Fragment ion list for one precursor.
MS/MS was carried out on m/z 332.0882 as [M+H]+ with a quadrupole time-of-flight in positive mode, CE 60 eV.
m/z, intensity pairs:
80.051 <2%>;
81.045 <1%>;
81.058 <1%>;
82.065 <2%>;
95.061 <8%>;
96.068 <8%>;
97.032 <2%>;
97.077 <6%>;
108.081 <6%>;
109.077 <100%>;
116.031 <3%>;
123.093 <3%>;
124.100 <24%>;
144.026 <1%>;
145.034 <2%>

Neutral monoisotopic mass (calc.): 331.0802. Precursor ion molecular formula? C13H16F2N3O3S+. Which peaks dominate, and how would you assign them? 124.100 C7H12N2+; 108.081 C7H10N+; 97.077 C5H9N2+; 96.068 C5H8N2+; 95.061 C5H7N2+. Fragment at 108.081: C7H10N+. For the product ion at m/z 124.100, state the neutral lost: C6H4F2NO3S. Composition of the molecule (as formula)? C13H15F2N3O3S. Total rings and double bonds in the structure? 7. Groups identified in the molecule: phenol, aniline nitrogen, sulfonamide, benzene ring, pyrazole, aryl fluoride. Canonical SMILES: CCn1nc(C)c(S(=O)(=O)Nc2cc(F)cc(F)c2O)c1C. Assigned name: N-(3,5-difluoro-2-hydroxyphenyl)-1-ethyl-3,5-dimethyl-1H-pyrazole-4-sulfonamide.
